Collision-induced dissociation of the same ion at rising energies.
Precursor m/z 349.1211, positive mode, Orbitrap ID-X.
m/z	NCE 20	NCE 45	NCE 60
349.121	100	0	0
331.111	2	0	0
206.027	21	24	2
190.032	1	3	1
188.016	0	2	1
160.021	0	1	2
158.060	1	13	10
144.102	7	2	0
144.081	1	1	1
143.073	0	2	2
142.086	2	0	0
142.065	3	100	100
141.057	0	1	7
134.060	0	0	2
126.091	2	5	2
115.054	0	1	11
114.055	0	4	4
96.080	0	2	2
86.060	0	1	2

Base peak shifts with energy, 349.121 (C17H21N2O4S+) first, then 142.065 (C10H8N+) at the top of the ramp.
Which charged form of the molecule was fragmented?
[M+H]+
Assigned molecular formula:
C17H20N2O4S
Structure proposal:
CCC1C(C(=O)O)CCN1S(=O)(=O)c1c(C)ccc2cccnc12
